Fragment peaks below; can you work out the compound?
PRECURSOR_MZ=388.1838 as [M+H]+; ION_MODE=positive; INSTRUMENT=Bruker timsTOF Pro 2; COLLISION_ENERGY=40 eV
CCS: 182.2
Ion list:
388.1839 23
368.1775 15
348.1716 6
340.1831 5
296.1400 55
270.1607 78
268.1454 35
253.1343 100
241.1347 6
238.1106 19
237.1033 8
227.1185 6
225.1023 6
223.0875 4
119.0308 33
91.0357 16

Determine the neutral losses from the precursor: FH (hydrogen fluoride) to 368.1775
Best-fit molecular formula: C21H23F2N3O2
Resolved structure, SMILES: c1ccc(OC)c(-c2ccnc(C3CCN(C(=O)C4CC4C(F)F)CC3)n2)c1
